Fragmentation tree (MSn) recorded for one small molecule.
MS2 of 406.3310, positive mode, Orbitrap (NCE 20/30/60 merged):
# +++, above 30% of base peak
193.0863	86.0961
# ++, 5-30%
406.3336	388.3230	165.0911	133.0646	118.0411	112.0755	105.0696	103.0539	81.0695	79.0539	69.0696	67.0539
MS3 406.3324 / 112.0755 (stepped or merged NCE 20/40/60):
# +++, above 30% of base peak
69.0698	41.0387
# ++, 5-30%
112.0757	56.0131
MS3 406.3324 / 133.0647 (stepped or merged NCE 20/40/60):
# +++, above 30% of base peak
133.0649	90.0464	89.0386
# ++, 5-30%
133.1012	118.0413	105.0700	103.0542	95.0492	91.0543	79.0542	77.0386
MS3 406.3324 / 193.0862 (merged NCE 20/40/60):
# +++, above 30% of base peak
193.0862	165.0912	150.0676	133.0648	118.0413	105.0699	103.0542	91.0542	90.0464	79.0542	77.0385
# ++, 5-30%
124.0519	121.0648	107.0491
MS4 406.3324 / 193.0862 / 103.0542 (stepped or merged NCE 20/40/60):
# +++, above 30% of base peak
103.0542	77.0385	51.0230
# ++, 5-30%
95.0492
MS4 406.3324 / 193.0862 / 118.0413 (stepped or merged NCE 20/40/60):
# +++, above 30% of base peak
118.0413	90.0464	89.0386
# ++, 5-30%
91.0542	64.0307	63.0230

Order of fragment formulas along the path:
C25H44NO3+, minus C19H34O2 gives C6H10NO+
C25H44NO3+, minus C16H35NO2 gives C9H9O+
What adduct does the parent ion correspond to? [M+H]+
Elemental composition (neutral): C25H43NO3
Likely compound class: Organoheterocyclic compounds > Piperidines > N-acylpiperidines
Elucidated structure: C(=CC(CCCCCCCC=CC=CC(=O)N1CCCCC1)OO)CCCCC
